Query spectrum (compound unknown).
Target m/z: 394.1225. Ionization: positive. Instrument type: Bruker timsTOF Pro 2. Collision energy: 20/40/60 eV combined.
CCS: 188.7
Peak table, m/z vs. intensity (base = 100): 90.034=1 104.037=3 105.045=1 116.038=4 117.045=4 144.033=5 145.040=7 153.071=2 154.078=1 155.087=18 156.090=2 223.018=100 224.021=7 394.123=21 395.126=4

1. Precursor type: [M+H]+
2. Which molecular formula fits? C21H19N3O3S
3. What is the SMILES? CS(=O)(=O)c1nc(C(=O)NCCc2cccc3ccccc23)c2ccccn12
